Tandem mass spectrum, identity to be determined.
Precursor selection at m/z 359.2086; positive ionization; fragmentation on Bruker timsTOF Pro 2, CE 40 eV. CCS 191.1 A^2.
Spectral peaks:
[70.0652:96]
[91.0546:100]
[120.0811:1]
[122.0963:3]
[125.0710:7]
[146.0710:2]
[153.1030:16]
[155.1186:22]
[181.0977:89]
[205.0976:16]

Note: [M+H]+ assumed; M = 359.2086 - 1.0073 = 358.2013 Da.
Filtering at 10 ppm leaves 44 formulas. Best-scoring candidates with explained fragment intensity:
C12H26N10OS +0.4 ppm, 100%
C19H26N4O3 +2.3 ppm, 100%
C14H27ClN8O +4.7 ppm, 100%
Parsimony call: C19H26N4O3 (+2.3 ppm, RDBE 9) beats C12H26N10OS, which covers the fragments equally but needs more heteroatom kinds.
Diagnostic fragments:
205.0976 C11H13N2O2+, loss of C8H14N2O
181.0977 C9H13N2O2+, loss of C10H14N2O
155.1186 C8H15N2O+, loss of C11H12N2O2
91.0546 C7H7+, loss of C12H20N4O3; benzyl/tropylium
70.0652 C4H8N+, loss of C15H19N3O3; pyrrolinium (proline/pyrrolidine immonium)
Possible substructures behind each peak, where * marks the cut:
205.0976 *C(=O)NCC(=O)N(C)Cc1ccccc1
181.0977 *C(=O)N1CCCC1C(=O)NC1CC1
155.1186 *N1CCCC1C(=O)NC1CC1
91.0546 *Cc1ccccc1
In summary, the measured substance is CN(Cc1ccccc1)C(=O)CNC(=O)N1CCCC1C(=O)NC1CC1, of composition C19H26N4O3.
